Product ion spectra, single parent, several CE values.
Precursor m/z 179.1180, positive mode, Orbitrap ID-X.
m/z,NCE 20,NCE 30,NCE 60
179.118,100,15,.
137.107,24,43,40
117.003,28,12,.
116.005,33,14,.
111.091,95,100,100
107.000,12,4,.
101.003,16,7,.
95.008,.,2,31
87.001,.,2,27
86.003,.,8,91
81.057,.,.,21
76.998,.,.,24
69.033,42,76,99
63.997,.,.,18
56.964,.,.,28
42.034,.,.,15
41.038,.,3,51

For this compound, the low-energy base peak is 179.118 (C10H15N2O+) and the high-energy base peak is 111.091 (C6H11N2+).
{"adduct": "[M+H-H2O]+", "fragments": "137.107 C8H13N2+, 111.091 C6H11N2+, 69.033 C4H5O+, 41.038 C3H5+", "formula": "C10H16N2O2", "smiles": "n1(C(C)CC(=O)O)nc(C)c(C)c1C", "name": "3-(3,4,5-Trimethyl-pyrazol-1-yl)-butyric acid"}
